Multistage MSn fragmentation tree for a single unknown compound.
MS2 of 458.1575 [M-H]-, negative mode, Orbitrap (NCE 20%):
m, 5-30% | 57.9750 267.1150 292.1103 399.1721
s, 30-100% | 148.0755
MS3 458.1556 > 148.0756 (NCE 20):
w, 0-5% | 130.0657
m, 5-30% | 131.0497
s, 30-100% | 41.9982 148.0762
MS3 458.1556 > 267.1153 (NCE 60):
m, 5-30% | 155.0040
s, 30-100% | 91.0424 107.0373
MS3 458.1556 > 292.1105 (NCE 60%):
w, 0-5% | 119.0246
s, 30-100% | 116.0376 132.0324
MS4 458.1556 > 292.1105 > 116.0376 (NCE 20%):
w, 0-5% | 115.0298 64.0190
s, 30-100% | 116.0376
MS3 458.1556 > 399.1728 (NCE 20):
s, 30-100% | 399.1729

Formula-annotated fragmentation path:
C23H28N3O3S2- -(CHNS)-> C22H27N2O3S-
Formula: C23H29N3O3S2
Name: N-({4-[cyclohexyl(methyl)sulfamoyl]phenyl}carbamothioyl)-3-phenylpropanamide
Smiles: CN(C1CCCCC1)S(=O)(=O)c1ccc(NC(=S)NC(=O)CCc2ccccc2)cc1
